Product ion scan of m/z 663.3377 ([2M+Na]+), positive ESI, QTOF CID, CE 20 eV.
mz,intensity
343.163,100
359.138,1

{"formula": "C17H24N2O4", "precursor_ion": "C34H48N4NaO8+", "fragments": "343.163 C17H24N2NaO4+"}
